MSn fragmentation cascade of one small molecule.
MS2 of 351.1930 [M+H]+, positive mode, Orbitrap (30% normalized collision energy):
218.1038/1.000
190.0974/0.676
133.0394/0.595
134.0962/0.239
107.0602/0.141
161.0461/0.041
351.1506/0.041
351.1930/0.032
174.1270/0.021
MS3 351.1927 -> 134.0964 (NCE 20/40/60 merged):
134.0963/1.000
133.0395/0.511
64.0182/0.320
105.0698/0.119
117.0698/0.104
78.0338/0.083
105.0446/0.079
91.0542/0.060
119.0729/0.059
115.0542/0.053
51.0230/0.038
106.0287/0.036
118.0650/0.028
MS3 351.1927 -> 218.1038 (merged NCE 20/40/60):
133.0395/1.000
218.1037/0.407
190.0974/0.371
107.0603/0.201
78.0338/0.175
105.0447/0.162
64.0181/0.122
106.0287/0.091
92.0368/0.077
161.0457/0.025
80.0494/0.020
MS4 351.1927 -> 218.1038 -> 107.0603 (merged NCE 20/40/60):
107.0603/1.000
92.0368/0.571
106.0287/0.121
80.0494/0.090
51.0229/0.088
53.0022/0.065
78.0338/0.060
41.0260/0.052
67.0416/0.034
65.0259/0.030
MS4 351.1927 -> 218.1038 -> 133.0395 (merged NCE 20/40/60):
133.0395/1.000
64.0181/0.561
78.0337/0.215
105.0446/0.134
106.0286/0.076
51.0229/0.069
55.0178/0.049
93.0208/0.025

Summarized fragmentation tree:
C19H23N6O+ -(C10H11N5O)-> C9H12N+
C19H23N6O+ -(C9H11N)-> C10H12N5O+ -(C4H5N3O)-> C6H7N2+
Q: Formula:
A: C19H22N6O
Q: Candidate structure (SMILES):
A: CC(CNC(=O)c1cnc2c(c1)nnn2C)N1CCc2ccccc2C1
